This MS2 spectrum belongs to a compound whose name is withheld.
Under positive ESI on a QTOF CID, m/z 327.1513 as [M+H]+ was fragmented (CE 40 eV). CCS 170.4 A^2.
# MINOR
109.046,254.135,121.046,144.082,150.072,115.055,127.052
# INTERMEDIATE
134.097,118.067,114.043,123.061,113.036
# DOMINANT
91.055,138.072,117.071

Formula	C19H19FN2O2
Smiles	O=C1NC(Cc2cccc(F)c2)C(=O)NC1CCc1ccccc1
